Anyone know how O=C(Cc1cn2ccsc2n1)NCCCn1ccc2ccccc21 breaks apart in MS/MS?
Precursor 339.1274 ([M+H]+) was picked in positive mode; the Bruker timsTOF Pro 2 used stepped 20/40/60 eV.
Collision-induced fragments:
m/z | intensità | assegnazione
---: | ---: | ---:
111.0022 | 14 | 
130.0660 | 17 | C9H8N+
132.0818 | 13 | C9H10N+
137.0179 | 95 | C6H5N2S+
158.0977 | 4 | C11H12N+
165.0126 | 26 | C7H5N2OS+
194.0391 | 7 | C8H8N3OS+
201.1031 | 3 | C12H13N2O+
222.0703 | 22 | C10H12N3OS+
222.1161 | 5 | 
321.1180 | 12 | C18H17N4S+
339.1282 | 100 | C18H19N4OS+
Collision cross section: 173.3
